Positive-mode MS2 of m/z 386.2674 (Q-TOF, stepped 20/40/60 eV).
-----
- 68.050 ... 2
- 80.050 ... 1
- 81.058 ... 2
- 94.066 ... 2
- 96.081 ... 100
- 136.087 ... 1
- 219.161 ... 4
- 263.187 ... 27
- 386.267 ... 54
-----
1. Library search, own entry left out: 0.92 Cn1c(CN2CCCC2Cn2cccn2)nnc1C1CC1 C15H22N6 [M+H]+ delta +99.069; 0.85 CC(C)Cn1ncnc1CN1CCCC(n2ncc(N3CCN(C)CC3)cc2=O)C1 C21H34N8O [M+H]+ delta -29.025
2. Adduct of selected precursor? [M+H]+
3. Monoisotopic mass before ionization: 385.2590
4. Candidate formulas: C17H32FN7O2 (-0.1 ppm), C20H31N7O (+2.9 ppm), C24H35NO3 (-4.1 ppm), C22H40ClNS (+8.1 ppm); 26 CHNOPSFCl formulas within 10 ppm
5. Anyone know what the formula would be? C20H31N7O
6. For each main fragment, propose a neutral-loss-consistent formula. 263.187 C14H23N4O+, 219.161 C12H19N4+, 96.081 C6H10N+
7. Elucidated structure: CC(C)N(C)c1cnn(C2CCCN(Cc3nnc(C4CC4)n3C)C2)c(=O)c1
